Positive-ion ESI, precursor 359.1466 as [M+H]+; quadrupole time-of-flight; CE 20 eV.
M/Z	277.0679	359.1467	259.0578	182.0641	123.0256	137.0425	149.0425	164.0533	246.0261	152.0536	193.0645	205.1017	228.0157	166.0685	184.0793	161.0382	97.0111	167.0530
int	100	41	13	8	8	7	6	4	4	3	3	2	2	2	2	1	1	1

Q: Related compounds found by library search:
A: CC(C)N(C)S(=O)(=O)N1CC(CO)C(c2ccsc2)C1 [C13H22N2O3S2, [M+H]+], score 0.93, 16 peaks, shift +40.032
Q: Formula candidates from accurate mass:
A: C16H26N2O3S2 (+2.3 ppm), C14H28FO5PS (+3.9 ppm), C10H23ClN6O6 (+7.2 ppm); 87 CHNOPSFCl formulas within 10 ppm
Q: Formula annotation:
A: C16H26N2O3S2
Q: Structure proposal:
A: CN(C1CCCCC1)S(=O)(=O)N1CC(CO)C(c2ccsc2)C1
